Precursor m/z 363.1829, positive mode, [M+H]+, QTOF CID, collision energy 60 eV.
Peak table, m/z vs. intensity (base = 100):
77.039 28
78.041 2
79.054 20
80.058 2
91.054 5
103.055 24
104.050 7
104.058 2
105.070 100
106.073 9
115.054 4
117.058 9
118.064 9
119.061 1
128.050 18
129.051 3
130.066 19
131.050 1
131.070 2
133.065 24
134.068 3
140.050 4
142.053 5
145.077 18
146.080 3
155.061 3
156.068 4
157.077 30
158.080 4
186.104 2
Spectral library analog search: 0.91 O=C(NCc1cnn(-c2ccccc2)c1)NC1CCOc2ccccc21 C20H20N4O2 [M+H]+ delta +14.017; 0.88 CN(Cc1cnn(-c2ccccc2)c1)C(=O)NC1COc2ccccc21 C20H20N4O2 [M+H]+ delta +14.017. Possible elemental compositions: C21H22N4O2 (+3.7 ppm), C16H28FN2O4P (-4.0 ppm), C17H28ClFN2O3 (-4.5 ppm); 61 CHNOPSFCl formulas within 10 ppm. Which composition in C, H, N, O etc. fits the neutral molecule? C21H22N4O2. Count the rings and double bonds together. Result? 13. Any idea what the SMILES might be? O1CCC(NC(=O)N(C)Cc2cnn(-c3ccccc3)c2)c2ccccc21.
